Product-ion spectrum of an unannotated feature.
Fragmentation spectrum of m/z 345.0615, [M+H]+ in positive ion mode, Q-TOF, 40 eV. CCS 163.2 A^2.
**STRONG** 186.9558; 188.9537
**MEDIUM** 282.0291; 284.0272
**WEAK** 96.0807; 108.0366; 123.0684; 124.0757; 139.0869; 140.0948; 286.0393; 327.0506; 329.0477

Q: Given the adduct [M+H]+, what is the neutral mass? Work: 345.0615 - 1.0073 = 344.0542 Da.
The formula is C14H18BrFN2O2 (+1.9 ppm, RDBE 6).
How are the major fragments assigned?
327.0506 C14H17BrFN2O+, loss of water (H2O)
282.0291 C13H14BrFN+, loss of CH5NO2
186.9558 C7H5BrF+, loss of C7H14N2O2
140.0948 C7H12N2O+, loss of C7H7BrFO
96.0807 C6H10N+, loss of C8H9BrFNO2
Assign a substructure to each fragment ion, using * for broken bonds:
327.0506 *C1(CC(N)=O)CCCN(Cc2ccc(F)cc2Br)C1
282.0291 *CC1(*)CCCN(Cc2ccc(F)cc2Br)C1
186.9558 *Cc1ccc(F)cc1Br
140.0948 *N1CCCC(*)(CC(N)=O)C1
This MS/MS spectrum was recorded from NC(=O)CC1(O)CCCN(Cc2ccc(F)cc2Br)C1, which has the formula C14H18BrFN2O2.
